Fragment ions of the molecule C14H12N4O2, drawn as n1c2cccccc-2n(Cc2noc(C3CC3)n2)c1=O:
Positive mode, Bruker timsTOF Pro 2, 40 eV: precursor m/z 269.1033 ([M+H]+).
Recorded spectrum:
major (above 30% of base peak): 119.038 132.047 147.056 159.056
moderate (5-30%): 93.058 104.050 123.056 131.062 146.048 171.056 186.067 202.062 269.104
minor (below 5%): 91.043 92.051 116.051 117.058 144.069 158.072 201.078
